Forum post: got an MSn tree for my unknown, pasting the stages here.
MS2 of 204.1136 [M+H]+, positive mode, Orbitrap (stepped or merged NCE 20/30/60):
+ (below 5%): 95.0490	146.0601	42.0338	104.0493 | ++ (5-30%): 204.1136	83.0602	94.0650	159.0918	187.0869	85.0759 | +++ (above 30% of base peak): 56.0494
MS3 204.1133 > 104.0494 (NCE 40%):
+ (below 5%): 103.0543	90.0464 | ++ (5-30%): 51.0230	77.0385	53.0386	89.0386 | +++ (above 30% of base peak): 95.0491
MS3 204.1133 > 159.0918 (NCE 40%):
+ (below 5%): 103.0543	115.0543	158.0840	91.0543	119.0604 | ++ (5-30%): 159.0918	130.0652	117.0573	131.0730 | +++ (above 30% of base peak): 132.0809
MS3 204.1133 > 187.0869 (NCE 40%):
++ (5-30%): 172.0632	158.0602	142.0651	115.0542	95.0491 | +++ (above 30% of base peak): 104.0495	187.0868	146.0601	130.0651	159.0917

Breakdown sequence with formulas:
C11H14N3O+ -(CH3NO)-> C10H11N2+
C11H14N3O+ -(H3N)-> C11H11N2O+
formula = C11H13N3O
smiles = Cc1c(N)c(=O)n(-c2ccccc2)n1C
name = 4-Aminoantipyrine
